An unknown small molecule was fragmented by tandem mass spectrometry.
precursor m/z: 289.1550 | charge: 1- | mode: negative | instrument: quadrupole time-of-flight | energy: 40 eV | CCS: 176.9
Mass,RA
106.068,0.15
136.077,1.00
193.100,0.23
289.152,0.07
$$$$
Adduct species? [M-H]-
Which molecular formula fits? C16H22N2O3
What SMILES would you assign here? COCc1cccc(NC(=O)CN2CCCCCC2=O)c1
